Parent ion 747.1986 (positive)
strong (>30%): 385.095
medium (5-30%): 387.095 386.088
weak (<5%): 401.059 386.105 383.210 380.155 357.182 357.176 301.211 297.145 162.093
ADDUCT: [2M+Na]+
FORMULA: C16H18N4O4S
GROUPS: lactone; sulfonamide; benzene ring
NAME: N-{2-ethyl-5H,6H,7H,8H-[1,2,4]triazolo[1,5-a]pyridin-8-yl}-3-oxo-1,3-dihydro-2-benzofuran-5-sulfonamide
SMILES: CCc1nc2n(n1)CCCC2NS(=O)(=O)c1ccc2c(c1)C(=O)OC2
INSTRUMENT: Bruker timsTOF Pro 2
COLLISION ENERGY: 20 eV
CCS: 257.9
